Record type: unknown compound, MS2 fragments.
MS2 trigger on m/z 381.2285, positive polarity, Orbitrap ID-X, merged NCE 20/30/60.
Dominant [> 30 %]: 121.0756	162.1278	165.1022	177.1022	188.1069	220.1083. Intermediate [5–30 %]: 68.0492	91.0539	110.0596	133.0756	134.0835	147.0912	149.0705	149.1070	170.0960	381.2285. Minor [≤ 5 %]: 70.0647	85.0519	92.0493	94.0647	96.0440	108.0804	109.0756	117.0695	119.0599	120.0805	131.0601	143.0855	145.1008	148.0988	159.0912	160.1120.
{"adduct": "[M+H]+", "precursor_ion": "C22H29N4O2+", "fragments": "220.1083 C11H14N3O2+, 177.1022 C10H13N2O+, 165.1022 C9H13N2O+", "formula": "C22H28N4O2", "rdbe": "11", "groups": "aniline nitrogen, urea, benzene ring, pyridine, morpholine, pyrrolidine", "smiles": "O=C(NCc1cccnc1N1CCOCC1)N1CCCC1Cc1ccccc1"}
